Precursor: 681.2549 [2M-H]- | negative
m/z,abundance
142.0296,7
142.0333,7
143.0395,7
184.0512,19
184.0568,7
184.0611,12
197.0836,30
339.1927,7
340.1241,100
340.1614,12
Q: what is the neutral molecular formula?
C17H19N5OS
Which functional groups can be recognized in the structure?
benzene ring; imidazole
Enter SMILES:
c1ccc(-c2ncc[nH]2)c(CNc2nc(C3CCOCC3)ns2)c1
Instrument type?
Bruker timsTOF Pro 2
Energy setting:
60 eV
